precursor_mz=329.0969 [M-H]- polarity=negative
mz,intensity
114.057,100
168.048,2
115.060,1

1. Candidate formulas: C17H18N2O3S (+1.1 ppm), C9H22N4O5S2 (+3.1 ppm), C16H21Cl2FN2 (-7.3 ppm), C10H18F3N4O3P (-8.1 ppm), C9H16F6N2O4 (+8.3 ppm); 74 CHNOPSFCl formulas within 10 ppm
2. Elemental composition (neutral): C17H18N2O3S
3. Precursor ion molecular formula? C17H17N2O3S-
4. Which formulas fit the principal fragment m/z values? 114.057 C5H8NO2-
5. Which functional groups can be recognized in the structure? carboxylic acid; amide; benzene ring; pyrrolidine; thiazole
6. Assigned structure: Cc1ccc(-c2nc(CC(=O)N3CCCC3C(=O)O)cs2)cc1
7. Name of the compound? (2R)-1-{2-[2-(4-methylphenyl)-1,3-thiazol-4-yl]acetyl}pyrrolidine-2-carboxylic acid
8. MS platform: Bruker timsTOF Pro 2
9. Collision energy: 40 eV
10. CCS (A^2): 198.2
